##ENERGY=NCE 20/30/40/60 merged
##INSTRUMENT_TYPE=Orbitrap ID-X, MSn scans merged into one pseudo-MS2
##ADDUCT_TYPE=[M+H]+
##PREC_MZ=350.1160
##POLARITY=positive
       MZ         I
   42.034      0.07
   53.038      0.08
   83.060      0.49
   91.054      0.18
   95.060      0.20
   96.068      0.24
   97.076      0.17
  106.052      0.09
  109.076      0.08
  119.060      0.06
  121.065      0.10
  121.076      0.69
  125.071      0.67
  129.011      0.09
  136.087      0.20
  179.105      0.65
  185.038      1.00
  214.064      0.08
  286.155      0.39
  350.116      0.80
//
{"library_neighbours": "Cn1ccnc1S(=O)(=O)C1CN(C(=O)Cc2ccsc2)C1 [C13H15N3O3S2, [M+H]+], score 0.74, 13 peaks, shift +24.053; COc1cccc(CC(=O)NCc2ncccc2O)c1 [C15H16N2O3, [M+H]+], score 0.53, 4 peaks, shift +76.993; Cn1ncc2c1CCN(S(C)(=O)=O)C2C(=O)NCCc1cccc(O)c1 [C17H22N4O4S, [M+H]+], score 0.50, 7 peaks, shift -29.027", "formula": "C16H19N3O4S", "smiles": "n1ccn(C)c1S(=O)(=O)C1CN(C(=O)COc2ccccc2C)C1"}
